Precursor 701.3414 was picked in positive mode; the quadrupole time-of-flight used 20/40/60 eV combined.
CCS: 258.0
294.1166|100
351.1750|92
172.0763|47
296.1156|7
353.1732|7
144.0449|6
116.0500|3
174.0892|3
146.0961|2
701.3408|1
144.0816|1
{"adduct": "[2M+H]+", "neutral_mass": "350.1664", "formula": "C18H26N2O3S", "precursor_ion": "C36H53N4O6S2+", "smiles": "C(c1ccc(C(=O)NC2CC2)cc1)N(C1CC1)S(=O)(=O)CCCC"}
